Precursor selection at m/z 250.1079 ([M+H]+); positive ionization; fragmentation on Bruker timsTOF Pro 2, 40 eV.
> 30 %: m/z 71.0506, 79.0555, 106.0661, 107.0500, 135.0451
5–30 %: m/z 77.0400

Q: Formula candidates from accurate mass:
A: C13H15NO4 (+2.1 ppm), C10H16FNO5 (-2.5 ppm), C8H16ClN5O2 (+5.5 ppm), C14H16FNS (+7.5 ppm), C11H12FN5O (-7.9 ppm); 10 CHNOPSFCl formulas within 10 ppm
Q: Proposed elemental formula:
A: C13H15NO4
Q: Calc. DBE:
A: 7
Q: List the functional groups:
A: carboxylic acid, amide, benzene ring
Q: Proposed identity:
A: (2S)-2-[(oxolan-2-yl)formamido]-2-phenylacetic acid
Q: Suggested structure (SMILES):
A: O=C(NC(C(=O)O)c1ccccc1)C1CCCO1
